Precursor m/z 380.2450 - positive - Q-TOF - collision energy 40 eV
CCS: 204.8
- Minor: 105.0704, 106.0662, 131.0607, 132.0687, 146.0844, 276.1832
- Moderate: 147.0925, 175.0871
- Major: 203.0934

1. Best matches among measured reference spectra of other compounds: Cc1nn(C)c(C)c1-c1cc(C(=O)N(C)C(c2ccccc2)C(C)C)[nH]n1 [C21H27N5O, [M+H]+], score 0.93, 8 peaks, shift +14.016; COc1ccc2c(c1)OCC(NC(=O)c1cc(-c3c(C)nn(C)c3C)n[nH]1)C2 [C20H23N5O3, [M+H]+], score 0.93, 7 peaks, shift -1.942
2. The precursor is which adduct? [M+H]+
3. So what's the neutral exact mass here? 379.2372
4. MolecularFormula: C22H29N5O
5. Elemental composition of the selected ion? C22H30N5O+
6. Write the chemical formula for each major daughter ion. 203.0934 C10H11N4O+, 175.0871 C10H11N2O+
7. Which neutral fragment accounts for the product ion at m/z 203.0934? C12H19N
8. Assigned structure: CCCCN(C(=O)c1cc(-c2c(C)nn(C)c2C)n[nH]1)C(C)c1ccccc1
